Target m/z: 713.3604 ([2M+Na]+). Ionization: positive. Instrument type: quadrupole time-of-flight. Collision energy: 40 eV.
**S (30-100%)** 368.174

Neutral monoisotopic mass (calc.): 345.1853. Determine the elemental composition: C19H24FN3O2. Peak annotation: 368.174 C19H24FN3NaO2+.
